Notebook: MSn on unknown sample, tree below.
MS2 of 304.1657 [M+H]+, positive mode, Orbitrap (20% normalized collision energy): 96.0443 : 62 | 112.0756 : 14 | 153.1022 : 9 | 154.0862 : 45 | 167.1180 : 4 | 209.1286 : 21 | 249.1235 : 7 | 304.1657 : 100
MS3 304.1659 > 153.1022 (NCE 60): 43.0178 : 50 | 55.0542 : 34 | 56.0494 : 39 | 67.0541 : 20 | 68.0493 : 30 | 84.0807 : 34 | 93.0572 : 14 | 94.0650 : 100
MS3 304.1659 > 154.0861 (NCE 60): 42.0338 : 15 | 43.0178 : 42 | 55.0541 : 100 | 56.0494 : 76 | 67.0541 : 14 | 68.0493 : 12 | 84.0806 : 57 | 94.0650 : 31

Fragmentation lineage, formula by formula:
C16H22N3O3+ -(C8H9NO2)-> C8H13N2O+
C16H22N3O3+ -(C8H10N2O)-> C8H12NO2+
Formula	C16H21N3O3
Smiles	C1CN(C(C)=O)CCC1C(=O)N1CC(Oc2ccncc2)C1
